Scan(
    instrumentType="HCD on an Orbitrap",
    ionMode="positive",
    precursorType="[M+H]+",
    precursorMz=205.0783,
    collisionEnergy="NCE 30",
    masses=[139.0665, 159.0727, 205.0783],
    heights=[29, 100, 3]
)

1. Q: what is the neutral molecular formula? C8H10F2N2O2
2. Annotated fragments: 159.0727 C7H9F2N2+; 139.0665 C7H8FN2+
3. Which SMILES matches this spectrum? OC(=O)C(C)n1nc(C(F)F)cc1C
